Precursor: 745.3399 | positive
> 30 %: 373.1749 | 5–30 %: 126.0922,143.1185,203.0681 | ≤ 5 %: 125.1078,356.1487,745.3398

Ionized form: [2M+H]+. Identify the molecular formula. C18H23F3N2O3. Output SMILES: CC(C)(C(=O)NC1CCC(=O)NC1(C)C)c1ccc(OC(F)(F)F)cc1. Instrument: Bruker timsTOF Pro 2. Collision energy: stepped 20/40/60 eV. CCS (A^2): 267.4.
